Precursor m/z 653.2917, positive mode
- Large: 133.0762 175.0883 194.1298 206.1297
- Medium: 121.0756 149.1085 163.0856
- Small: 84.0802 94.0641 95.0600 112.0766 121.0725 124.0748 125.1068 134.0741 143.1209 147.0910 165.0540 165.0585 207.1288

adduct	[2M+H]+
neutral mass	326.1413
formula	C14H22N4O3S
groups	lactam; sulfonamide; pyrazole
smiles	CN1C(=O)CCC(CNS(=O)(=O)C2CC2)C1c1cnn(C)c1
instrument	Bruker timsTOF Pro 2
collision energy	60 eV
ccs	252.3
